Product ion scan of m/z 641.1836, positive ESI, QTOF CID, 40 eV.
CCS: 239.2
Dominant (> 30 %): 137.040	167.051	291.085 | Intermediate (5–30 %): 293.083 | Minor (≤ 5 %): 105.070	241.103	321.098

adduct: [2M+H]+
formula: C17H17FO3S
smiles: c12c(cc(F)cc1CS(=O)CCc1ccccc1)COCO2
